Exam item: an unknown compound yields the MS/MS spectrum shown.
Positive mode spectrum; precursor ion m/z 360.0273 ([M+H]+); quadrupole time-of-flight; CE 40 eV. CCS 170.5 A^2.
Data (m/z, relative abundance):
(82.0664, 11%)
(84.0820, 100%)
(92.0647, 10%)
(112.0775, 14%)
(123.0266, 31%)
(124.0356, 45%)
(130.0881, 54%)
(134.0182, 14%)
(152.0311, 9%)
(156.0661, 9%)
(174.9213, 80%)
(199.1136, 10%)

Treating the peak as [M+H]+ leaves a neutral of 360.0273 - 1.0073 = 359.0200 Da.
Elemental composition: C14H18BrNO3S, +2.6 ppm, RDBE 6.
The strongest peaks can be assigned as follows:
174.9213 C5H4BrS+, loss of C9H15NO3
134.0182 C8H6S+, loss of C6H13BrNO3
130.0881 C6H12NO2+, loss of C8H7BrOS
124.0356 C7H8S+, loss of C7H11BrNO3
123.0266 C7H7S+, loss of C7H12BrNO3
112.0775 C6H10NO+, loss of C8H9BrO2S
84.0820 C5H10N+, loss of C9H9BrO3S
Structural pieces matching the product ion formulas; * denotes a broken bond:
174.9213 *Cc1ccc(Br)s1
130.0881 *N1CCC(C)(C(=O)O)C1
124.0356 *CCCc1ccc(*)s1
123.0266 *CCCc1ccc(*)s1
Result: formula C14H18BrNO3S, SMILES C(=O)(CCCc1ccc(Br)s1)N1CCC(C)(C(=O)O)C1
